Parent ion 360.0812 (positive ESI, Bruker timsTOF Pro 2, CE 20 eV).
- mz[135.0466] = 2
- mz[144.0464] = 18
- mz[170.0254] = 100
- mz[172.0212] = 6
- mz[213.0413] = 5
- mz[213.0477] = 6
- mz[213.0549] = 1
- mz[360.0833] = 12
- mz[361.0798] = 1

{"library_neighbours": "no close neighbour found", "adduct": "[M+Na]+", "candidate_formulas": "C8H21Cl2N5O5 (0.0 ppm), C15H19N3O2S2 (+0.3 ppm), C16H9F2N7 (+9.6 ppm); 85 CHNOPSFCl formulas within 10 ppm", "formula": "C15H19N3O2S2", "groups": "urea, benzene ring, thiazole", "smiles": "Cc1nc(NC(=O)NC(C)CS(C)=O)sc1-c1ccccc1"}
